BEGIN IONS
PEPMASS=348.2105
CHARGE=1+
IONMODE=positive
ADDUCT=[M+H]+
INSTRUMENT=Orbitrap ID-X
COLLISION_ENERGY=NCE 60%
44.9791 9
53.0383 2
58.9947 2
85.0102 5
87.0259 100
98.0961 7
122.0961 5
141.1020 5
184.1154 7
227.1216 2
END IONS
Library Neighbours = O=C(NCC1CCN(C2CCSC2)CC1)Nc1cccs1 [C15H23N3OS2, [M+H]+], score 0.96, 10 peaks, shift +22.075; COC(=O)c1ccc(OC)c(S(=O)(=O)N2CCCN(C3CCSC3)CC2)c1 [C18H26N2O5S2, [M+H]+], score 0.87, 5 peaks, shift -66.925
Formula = C19H29N3OS
Precursor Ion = C19H30N3OS+
Rdbe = 7
Smiles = Cc1ccc(NC(=O)NCC2CCN(C3CCSC3)CC2)cc1C
